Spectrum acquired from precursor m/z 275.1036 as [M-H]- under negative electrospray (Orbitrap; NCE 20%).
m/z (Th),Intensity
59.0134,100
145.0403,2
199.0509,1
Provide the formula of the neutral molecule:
C14H16N2O4
Assigned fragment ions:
59.0134 C2H3O2-
What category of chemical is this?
Organoheterocyclic compounds > Benzopyrans > 1-benzopyrans
Substructures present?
amide, alcohol, nitrile, benzene ring
Structure, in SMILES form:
CC(=O)N(O)C1c2cc(C#N)ccc2OC(C)(C)C1O
